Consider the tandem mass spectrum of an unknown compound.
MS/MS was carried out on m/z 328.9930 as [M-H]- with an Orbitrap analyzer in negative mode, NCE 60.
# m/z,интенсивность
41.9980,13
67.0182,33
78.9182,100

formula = C15H11BrN2O2
smiles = Cc1cc(NC(=O)c2ccco2)c2cc(Br)ccc2n1
